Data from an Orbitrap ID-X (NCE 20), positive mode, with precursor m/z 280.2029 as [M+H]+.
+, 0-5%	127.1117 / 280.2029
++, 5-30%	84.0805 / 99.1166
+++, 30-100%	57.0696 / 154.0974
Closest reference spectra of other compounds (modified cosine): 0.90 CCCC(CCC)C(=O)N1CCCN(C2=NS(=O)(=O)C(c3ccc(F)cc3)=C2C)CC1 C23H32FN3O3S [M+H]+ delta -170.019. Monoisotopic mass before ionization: 279.1947. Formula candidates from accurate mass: C8H25N9S (+0.9 ppm), C13H30NO3P (-2.5 ppm), C15H25N3O2 (+3.4 ppm); 5 CHNOPSFCl formulas within 5 ppm. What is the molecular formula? C15H25N3O2. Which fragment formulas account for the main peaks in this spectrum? 154.0974 C7H12N3O+, 84.0805 C5H10N+, 57.0696 C4H9+. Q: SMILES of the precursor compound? CCCC(C(=O)N1CCCCC1c1ncon1)C(C)C.
